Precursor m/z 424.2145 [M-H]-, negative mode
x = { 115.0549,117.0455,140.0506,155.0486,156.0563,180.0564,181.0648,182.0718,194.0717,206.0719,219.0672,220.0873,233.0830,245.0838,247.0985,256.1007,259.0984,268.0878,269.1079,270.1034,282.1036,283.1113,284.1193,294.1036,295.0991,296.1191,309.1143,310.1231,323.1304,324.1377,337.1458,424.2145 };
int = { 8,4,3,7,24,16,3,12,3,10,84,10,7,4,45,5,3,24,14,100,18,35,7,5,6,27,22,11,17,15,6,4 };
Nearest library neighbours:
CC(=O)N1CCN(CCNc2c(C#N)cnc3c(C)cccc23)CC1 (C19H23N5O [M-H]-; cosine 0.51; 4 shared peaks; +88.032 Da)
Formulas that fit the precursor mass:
C26H27N5O (+0.5 ppm), C20H34F3NO3S (+1.5 ppm), C24H32N3O2P (-3.4 ppm), C23H33F2NO2S (+4.2 ppm); 38 CHNOPSFCl formulas within 5 ppm
Elemental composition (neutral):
C26H27N5O
Precursor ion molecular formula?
C26H26N5O-
Single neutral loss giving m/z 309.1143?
C6H13NO
Which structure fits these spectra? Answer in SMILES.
Cc1c(Cc2ccccc2)c(NCCN2CCOCC2)n2c(nc3ccccc32)c1C#N
Instrument:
Orbitrap ID-X
Which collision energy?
60% (normalized)
